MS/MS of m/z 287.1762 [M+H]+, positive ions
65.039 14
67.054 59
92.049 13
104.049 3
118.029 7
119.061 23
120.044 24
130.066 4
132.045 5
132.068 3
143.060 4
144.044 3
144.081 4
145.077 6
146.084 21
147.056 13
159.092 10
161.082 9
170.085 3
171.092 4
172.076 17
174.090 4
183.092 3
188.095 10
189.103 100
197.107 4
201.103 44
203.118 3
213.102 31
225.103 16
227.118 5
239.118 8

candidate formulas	C8H24FN6O2P (+2.4 ppm), C17H22N2O2 (+2.8 ppm), C14H26N2O2S (-9.0 ppm); 17 CHNOPSFCl formulas within 10 ppm
formula	C17H22N2O2
name	N-(1-cyclopropyl-2-methoxyethyl)-3-(4,5-dimethyl-1,3-oxazol-2-yl)aniline
smiles	COCC(Nc1cccc(-c2nc(C)c(C)o2)c1)C1CC1
instrument	Bruker timsTOF Pro 2
collision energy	40 eV
ccs	173.2
